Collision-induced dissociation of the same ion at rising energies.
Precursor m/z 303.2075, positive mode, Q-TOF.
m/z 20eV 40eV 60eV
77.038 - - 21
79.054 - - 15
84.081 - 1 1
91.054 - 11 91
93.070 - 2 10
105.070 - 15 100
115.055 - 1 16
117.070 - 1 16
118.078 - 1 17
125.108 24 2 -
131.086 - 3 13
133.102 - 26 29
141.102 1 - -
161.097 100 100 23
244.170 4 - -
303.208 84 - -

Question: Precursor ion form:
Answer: [M+H]+
Question: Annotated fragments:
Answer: 161.097 C11H13O+; 133.102 C10H13+; 131.086 C10H11+; 125.108 C7H13N2+; 118.078 C9H10+; 117.070 C9H9+; 115.055 C9H7+; 79.054 C6H7+
Question: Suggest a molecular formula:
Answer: C18H26N2O2
Question: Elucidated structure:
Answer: CNC(=O)C1(C)CCN(C(=O)c2cccc(C(C)(C)C)c2)C1
